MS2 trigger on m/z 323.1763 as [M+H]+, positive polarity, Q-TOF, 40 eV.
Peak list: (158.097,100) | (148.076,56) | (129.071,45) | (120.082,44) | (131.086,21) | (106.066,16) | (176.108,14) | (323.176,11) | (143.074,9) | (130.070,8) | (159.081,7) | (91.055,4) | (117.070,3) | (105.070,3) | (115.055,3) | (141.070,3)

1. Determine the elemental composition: C20H22N2O2
2. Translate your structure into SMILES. O=C(CCc1cncc(C)c1)N1CCC2(C1)OCc1ccccc12
3. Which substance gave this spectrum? 3-(5-methylpyridin-3-yl)-1-{3H-spiro[2-benzofuran-1,3'-pyrrolidin]-1'-yl}propan-1-one
